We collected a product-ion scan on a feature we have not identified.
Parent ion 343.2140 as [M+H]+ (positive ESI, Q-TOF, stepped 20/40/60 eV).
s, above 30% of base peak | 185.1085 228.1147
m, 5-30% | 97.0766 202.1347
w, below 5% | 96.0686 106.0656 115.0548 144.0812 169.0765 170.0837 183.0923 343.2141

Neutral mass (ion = [M+H]+): 343.2140 - 1.0073 = 342.2067 Da.
Tolerance 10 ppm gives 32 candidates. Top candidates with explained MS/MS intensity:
C10H28FN8O2P +3.0 ppm, 60%
C19H26N4O2 +3.4 ppm, 99%
C9H24F2N10O2 +4.5 ppm, 54%
C12H23FN10O +7.9 ppm, 54%
C24H26N2 -8.4 ppm, 55%
Best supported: C19H26N4O2, mass error +3.4 ppm, RDBE 9.
Sub-formulas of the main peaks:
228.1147 C13H14N3O+, loss of C6H13NO
202.1347 C12H16N3+, loss of C7H11NO2
185.1085 C12H13N2+, loss of C7H14N2O2
183.0923 C12H11N2+, loss of C7H16N2O2
97.0766 C5H9N2+, loss of C14H18N2O2
Formula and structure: C19H26N4O2; Cn1ccnc1CC(NC(=O)NC1(CO)CCCC1)c1ccccc1
